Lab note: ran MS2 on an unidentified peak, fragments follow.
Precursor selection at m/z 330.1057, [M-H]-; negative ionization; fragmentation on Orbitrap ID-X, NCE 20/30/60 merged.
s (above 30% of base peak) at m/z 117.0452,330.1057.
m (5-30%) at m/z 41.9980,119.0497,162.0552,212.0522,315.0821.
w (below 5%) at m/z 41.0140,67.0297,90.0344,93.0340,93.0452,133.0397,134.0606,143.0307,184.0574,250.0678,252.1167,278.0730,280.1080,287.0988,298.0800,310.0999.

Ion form [M-H]-; neutral M computed as 330.1057 + 1.0073 = 331.1130.
Entry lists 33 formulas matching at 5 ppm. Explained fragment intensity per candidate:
C11H17N5O7 +0.5 ppm, 94%
C17H15F2N3O2 -0.8 ppm, 96%
C12H21N5O2S2 -2.1 ppm, 94%
m/z 310.0999 unexplained by C11H17N5O7; explained by C17H15F2N3O2 as C17H13FN3O2-.
Preferred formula C17H15F2N3O2 -- -0.8 ppm, RDBE 11, strongest fragment support.
Here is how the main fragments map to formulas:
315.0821 C16H11F2N3O2-, loss of a methyl radical (CH3)
162.0552 C9H8NO2-, loss of C8H6F2N2
119.0497 C8H7O-, loss of C9H7F2N3O
117.0452 C7H5N2-, loss of C10H9F2NO2
41.9980 CNO-, loss of C16H14F2N2O; cyanate
This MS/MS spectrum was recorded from CC(NC(=O)c1ccc2cncn2c1)c1cccc(OC(F)F)c1, which has the formula C17H15F2N3O2.
